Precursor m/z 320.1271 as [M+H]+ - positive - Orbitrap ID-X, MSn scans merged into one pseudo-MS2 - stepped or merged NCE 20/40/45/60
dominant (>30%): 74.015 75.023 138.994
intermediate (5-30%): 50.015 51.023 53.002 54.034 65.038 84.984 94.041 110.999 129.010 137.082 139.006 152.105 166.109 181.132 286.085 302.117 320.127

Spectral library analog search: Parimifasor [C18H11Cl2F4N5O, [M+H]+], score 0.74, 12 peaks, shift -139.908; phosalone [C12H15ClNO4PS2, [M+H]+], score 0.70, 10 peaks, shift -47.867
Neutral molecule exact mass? 319.1200
Candidate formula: C15H18ClN5O
Give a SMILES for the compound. CN(C)c1ncc(NC(=O)c2ccccc2Cl)c(N(C)C)n1
